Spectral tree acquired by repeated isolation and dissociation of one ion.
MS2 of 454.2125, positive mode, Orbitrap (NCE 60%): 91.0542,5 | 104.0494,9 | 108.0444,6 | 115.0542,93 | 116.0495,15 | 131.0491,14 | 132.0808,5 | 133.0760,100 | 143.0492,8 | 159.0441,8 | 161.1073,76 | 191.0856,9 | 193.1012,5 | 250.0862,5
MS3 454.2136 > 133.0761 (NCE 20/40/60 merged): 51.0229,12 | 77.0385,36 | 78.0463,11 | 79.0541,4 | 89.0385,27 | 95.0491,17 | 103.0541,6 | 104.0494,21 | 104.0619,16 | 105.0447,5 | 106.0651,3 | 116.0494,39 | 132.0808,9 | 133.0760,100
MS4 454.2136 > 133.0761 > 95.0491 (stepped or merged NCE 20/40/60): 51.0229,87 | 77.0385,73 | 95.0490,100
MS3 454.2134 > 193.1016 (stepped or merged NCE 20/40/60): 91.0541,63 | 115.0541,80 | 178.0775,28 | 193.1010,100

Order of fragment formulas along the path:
C28H28N3O3+ -(C20H19NO3)-> C8H9N2+
C28H28N3O3+ -(C13H15N3O3)-> C15H13+
By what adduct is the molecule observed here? [M+H]+
Top-ranked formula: C28H27N3O3
Compound: 2-(4-ethoxyphenyl)-3a,9-diphenylperhydro-pyrazolo[1,2-a]pyrrolo[3,4-c]pyrazole-1,3-dione
Compound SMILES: c1ccc(C2C3C(=O)N(c4ccc(OCC)cc4)C(=O)C3(c3ccccc3)N3CCCN23)cc1
